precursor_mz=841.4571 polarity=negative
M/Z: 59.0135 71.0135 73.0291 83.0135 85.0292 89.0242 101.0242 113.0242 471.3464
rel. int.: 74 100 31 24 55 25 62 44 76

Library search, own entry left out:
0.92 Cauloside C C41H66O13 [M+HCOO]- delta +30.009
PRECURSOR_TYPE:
[M+HCOO]-
What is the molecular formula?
C42H68O14
Key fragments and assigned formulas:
471.3464 C30H47O4-; 101.0242 C4H5O3-; 85.0292 C4H5O2-; 71.0135 C3H3O2-; 59.0135 C2H3O2-
Is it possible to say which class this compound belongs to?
Prenol lipids / Terpene glycosides
Biosynthetic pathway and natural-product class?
Terpenoids / Triterpenoids
Substructures:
carboxylic acid, alcohol, glycoside
Assigned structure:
CC1(C)CCC2(C(=O)O)CCC3(C)C(=CCC4C5(C)CCC(OC6OC(CO)C(O)C(O)C6OC6OC(CO)C(O)C(O)C6O)C(C)(CO)C5CCC43C)C2C1
Known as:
(3beta,5xi,9xi)-3-{[2-O-(beta-D-Glucopyranosyl)-beta-D-glucopyranosyl]oxy}-23-hydroxyolean-12-en-28-oic acid
Taxa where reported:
Hedera taurica, Hedera helix, Hedera colchica
Instrument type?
Orbitrap ID-X
Collision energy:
NCE 60
